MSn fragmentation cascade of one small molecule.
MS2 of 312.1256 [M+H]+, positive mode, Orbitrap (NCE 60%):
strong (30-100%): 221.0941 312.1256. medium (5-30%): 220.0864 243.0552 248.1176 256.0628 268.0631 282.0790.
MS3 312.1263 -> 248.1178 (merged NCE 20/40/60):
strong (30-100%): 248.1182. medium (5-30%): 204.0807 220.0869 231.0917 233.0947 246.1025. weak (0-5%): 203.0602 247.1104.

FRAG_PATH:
C18H19ClN3+ -(C2H5Cl)-> C16H14N3+
Composition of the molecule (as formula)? C18H18ClN3. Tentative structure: CCC1CCc2nc(N)c(C#N)c(-c3ccccc3Cl)c2C1.
